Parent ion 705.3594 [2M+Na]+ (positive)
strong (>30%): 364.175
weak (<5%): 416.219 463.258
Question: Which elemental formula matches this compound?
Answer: C18H23N5O2
Question: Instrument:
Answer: Bruker timsTOF Pro 2
Question: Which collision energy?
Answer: 20 eV
Question: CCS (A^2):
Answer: 261.5
